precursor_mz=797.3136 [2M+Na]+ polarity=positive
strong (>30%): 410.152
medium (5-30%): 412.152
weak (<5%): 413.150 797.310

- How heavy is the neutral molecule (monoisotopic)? 387.1617
- MolecularFormula: C20H25N3O3S
- MS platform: Bruker timsTOF Pro 2
- Energy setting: 20 eV
- CCS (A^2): 276.1
